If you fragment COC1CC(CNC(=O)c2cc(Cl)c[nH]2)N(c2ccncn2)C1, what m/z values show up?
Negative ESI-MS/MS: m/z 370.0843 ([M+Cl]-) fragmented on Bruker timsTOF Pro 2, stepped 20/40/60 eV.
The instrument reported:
intense (over 30%): 334.1073 [C15H17ClN5O2-]
moderate (5 to 30%): 94.0403 [C4H4N3-],99.9946 [C4H3ClN-],143.0009 [C5H4ClN2O-],169.0146,120.0577
faint (up to 5%): 302.0821 [C14H13ClN5O-],124.9887
Ion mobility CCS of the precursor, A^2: 184.8
